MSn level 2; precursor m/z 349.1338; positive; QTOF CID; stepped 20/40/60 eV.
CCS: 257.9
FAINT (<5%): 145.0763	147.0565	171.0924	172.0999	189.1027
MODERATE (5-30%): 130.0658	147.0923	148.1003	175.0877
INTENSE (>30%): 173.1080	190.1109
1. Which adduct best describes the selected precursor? [M+H]+
2. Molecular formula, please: C16H20N4O3S
3. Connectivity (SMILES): CCn1cc(S(=O)(=O)N2CCCc3cccc(NC(C)=O)c32)cn1
